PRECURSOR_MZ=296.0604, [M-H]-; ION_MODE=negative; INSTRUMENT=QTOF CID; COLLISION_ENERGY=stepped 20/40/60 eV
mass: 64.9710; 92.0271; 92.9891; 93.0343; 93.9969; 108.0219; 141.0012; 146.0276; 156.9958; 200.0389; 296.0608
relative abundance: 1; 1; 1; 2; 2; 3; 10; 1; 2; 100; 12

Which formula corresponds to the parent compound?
C13H15NO5S
Which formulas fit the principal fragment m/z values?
200.0389 C8H10NO3S-, 141.0012 C6H5O2S-
Structure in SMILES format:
O=C(O)c1ccc(S(=O)(=O)N(C)CC#CC)c(OC)c1
